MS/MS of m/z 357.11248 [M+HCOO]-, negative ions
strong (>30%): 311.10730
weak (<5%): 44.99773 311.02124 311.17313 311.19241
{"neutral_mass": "312.1144", "candidate_formulas": "C14H20N2O4S (-0.3 ppm), C12H14F2N6O2 (-1.1 ppm), C13H18FN4O2P (-2.8 ppm), C7H17F5N6S (-4.1 ppm); 24 CHNOPSFCl formulas within 5 ppm", "formula": "C14H20N2O4S", "precursor_ion": "C15H21N2O6S-", "fragments": "311.10730 C14H19N2O4S-", "rdbe": "6", "smiles": "Cc1cc(S(N)(=O)=O)cc(C(=O)NCC2CCCO2)c1C", "instrument": "Orbitrap ID-X", "collision_energy": "NCE 20%"}
